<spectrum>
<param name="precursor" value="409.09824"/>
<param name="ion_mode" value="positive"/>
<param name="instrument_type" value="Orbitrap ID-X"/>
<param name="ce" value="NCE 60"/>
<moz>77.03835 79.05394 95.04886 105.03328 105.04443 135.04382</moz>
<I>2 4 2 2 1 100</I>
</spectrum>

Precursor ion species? [M+H]+
Formula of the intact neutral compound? C19H21ClN2O4S
Structure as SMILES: O=S(=O)(Cc1ccccc1Cl)N1CCN(Cc2ccc3c(c2)OCO3)CC1
Name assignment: 1-(1,3-benzodioxol-5-ylmethyl)-4-[(2-chlorobenzyl)sulfonyl]piperazine
